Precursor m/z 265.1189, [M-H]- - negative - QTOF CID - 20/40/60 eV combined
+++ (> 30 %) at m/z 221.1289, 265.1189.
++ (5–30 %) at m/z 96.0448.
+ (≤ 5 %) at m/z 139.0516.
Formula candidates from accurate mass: C13H18N2O4 (-1.8 ppm), C9H14N8O2 (+8.3 ppm), C12H23ClO4 (-8.7 ppm); 17 CHNOPSFCl formulas within 10 ppm
What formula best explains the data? C13H18N2O4
Tentative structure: CC1CCC(C(=O)O)CN1C(=O)c1c(C)noc1C
